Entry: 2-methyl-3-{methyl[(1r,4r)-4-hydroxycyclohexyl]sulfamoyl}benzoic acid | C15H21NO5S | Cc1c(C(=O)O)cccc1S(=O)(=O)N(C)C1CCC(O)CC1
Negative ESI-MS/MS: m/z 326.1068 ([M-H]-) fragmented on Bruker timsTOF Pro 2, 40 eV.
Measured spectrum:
192.071   29
184.044   100
155.018   34
120.081   15
93.997   4
91.056   13
64.971   8
63.963   3
CCS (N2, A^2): 176.9
